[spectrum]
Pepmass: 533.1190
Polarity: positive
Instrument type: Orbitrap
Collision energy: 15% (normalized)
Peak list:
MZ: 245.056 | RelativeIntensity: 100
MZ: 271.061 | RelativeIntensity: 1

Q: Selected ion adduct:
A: [M+H]+
Q: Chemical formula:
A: C27H20N2O10
Q: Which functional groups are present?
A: ester; lactam; imide; aldehyde; phenol; methoxy; benzene ring
Q: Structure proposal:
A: COc1ccc(C(=O)OC2C=COC=C3C=C4C(=O)N(C)C(=O)C(=O)N4C32)cc1Oc1cc(C=O)ccc1O
Q: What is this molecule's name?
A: Dethiosecoemestrin
